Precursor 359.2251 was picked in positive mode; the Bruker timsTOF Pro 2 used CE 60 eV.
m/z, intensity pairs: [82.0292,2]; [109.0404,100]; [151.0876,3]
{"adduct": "[M+H]+", "candidate_formulas": "C20H27FN4O (+2.6 ppm), C15H27F5N4 (+6.2 ppm), C14H32ClFN4O3 (+8.7 ppm); 33 CHNOPSFCl formulas within 10 ppm", "formula": "C20H27FN4O", "rdbe": "9", "groups": "amide, tertiary amine, benzene ring, pyrazole, aryl fluoride", "smiles": "Cc1c(C(=O)N2CCCN(Cc3ccc(F)cc3)CC2)cnn1C(C)C"}
